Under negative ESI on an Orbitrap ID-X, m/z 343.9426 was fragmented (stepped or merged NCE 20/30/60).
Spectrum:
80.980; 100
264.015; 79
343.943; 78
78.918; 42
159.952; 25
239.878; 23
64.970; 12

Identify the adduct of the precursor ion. [M-H]-. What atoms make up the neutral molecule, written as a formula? C12H12BrNO2S2. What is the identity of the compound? 5-bromo-N-(2-methylbenzyl)thiophene-2-sulfonamide. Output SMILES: O=S(=O)(NCc1ccccc1C)c1ccc(Br)s1.
